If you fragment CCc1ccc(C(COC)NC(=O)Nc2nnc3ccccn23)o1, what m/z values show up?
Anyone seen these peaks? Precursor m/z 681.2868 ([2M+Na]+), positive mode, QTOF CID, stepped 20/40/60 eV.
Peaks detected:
157.049:16%|192.102:4%|352.139:100%
